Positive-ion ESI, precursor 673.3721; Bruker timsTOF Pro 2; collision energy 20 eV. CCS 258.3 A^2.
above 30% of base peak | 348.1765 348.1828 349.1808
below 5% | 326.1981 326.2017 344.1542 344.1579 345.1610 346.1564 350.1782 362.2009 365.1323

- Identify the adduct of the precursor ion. [2M+Na]+
- What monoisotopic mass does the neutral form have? 325.1903
- Which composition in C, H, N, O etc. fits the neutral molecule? C18H23N5O
